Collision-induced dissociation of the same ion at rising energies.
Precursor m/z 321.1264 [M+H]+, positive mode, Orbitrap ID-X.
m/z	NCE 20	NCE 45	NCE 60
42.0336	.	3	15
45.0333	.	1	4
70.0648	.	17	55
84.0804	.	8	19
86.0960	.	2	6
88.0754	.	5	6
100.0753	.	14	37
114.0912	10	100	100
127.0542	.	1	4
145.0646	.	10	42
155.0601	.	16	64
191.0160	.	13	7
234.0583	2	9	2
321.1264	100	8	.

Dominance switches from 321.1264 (C16H21N2O3S+) to 114.0912 (C6H12NO+) across the collision energy range.
Fragments: 191.0160 C10H7O2S+; 114.0912 C6H12NO+; 100.0753 C5H10NO+; 84.0804 C5H10N+; 70.0648 C4H8N+; 42.0336 C2H4N+
Formula: C16H20N2O3S
Smiles: O=S(=O)(NCCN1CCOCC1)c1ccc2ccccc2c1
